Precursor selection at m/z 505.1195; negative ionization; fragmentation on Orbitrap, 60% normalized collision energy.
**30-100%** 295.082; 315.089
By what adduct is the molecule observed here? [M+Cl]-. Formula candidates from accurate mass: C23H21F3N6S (+0.1 ppm), C19H33Cl2FN4S2 (-1.4 ppm), C30H21F3O2 (+1.6 ppm), C19H20FN10O2P (+1.8 ppm); 171 CHNOPSFCl formulas within 5 ppm. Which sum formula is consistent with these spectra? C23H21F3N6S. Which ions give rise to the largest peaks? 315.089 C13H14F3N4S-. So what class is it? Organoheterocyclic compounds > Thienopyrimidines. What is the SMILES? N#Cc1cc2cc(CN3CCC(Nc4ncnc5sc(CC(F)(F)F)cc45)CC3)ccc2[nH]1.
